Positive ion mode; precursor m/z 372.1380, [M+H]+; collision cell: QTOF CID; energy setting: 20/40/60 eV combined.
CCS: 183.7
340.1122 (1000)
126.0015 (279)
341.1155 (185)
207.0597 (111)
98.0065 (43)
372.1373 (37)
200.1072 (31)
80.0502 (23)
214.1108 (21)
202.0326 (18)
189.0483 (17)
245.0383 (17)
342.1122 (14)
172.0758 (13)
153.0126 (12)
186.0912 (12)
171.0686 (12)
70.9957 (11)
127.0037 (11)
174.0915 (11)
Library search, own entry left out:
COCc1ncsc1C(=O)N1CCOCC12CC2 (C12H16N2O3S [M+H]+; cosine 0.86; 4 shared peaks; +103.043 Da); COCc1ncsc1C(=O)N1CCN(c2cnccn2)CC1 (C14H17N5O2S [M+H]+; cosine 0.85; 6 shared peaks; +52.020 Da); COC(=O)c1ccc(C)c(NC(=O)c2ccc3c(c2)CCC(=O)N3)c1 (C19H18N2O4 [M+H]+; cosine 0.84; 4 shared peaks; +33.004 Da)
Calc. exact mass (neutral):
371.1304
Which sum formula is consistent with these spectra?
C19H21N3O3S
Losses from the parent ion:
CH4O (methanol) to 340.1122
Contained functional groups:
amide, methoxy, benzene ring, piperidine, thiazole
SMILES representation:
COCc1ncsc1C(=O)N1CCC(c2nc3cccc(C)c3o2)CC1
